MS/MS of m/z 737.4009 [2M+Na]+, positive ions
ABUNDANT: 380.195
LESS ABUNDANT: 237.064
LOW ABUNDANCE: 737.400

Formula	C20H27N3O3
Rdbe	9
Smiles	COC1(C)CCCN(C(=O)NCc2cc3ccccc3n(C)c2=O)CC1
Instrument	Bruker timsTOF Pro 2
Collision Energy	20/40/60 eV combined
Ccs	276.1
